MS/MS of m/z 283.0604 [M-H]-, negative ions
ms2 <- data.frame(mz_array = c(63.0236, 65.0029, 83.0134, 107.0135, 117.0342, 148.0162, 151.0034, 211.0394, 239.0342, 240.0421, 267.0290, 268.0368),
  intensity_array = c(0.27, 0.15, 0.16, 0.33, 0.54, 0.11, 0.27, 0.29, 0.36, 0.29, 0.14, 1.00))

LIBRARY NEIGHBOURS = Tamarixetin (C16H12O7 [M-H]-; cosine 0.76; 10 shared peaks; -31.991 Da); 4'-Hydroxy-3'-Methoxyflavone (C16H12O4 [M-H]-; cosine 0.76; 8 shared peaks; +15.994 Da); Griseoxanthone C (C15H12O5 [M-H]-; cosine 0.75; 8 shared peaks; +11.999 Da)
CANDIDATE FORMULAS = C10H21O3PS2 (+2.5 ppm), C16H12O5 (-2.8 ppm), C7H11F3N6OS (+3.4 ppm); 22 CHNOPSFCl formulas within 5 ppm
FORMULA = C16H12O5
NEUTRAL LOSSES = CH3 (a methyl radical) to 268.0368
DIAGNOSTIC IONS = 151.0034 = flavonoid A-ring RDA ion (1,3A-)
CLASS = Phenylpropanoids and polyketides > Flavonoids > O-methylated flavonoids
NP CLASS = Shikimates and Phenylpropanoids; Flavonoids; Flavones
GROUPS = phenol, methoxy, benzene ring
SMILES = c1c(OC)cc(O)c2c(=O)cc(-c3ccc(O)cc3)oc12
NAME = Genkwanin
REPORTED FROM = Salvia rosmarinus, Daphne genkwa, Salvia yosgadensis and others
INSTRUMENT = Orbitrap ID-X
COLLISION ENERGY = NCE 60
